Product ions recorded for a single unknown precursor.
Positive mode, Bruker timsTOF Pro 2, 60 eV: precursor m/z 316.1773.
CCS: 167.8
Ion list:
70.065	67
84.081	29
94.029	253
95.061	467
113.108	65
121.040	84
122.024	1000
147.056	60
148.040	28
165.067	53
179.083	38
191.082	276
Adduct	[M+H]+
Formula	C16H21N5O2
Smiles	Cn1ccnc1CN1CCCN(C(=O)c2cccnc2O)CC1
Name	3-{4-[(1-methyl-1H-imidazol-2-yl)methyl]-1,4-diazepane-1-carbonyl}pyridin-2-ol
